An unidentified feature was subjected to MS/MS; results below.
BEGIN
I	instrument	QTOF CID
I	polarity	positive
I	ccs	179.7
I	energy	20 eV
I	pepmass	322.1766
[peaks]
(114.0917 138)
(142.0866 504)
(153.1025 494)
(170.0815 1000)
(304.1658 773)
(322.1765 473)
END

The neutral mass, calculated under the [M+H]+ assumption, is 322.1766 - 1.0073 = 321.1693 Da.
Against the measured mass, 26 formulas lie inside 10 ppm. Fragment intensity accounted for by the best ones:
C16H23N3O4 +1.5 ppm, 100%
C14H25F2N3OS +2.1 ppm, 83%
C10H24N7O3P +4.7 ppm, 100%
Parsimony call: C16H23N3O4 (+1.5 ppm, RDBE 7) beats C10H24N7O3P, which covers the fragments equally but needs more heteroatom kinds.
With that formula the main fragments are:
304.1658 C16H22N3O3+, loss of water (H2O)
170.0815 C8H12NO3+, loss of C8H12N2O
153.1025 C8H13N2O+, loss of C8H11NO3
142.0866 C7H12NO2+, loss of C9H12N2O2
114.0917 C6H12NO+, loss of C10H12N2O3
Everything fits 2-(3-hydroxy-2-oxoazepan-1-yl)-N-[4-(2-methoxyethyl)pyridin-2-yl]acetamide, C16H23N3O4, SMILES COCCc1ccnc(NC(=O)CN2CCCCC(O)C2=O)c1.
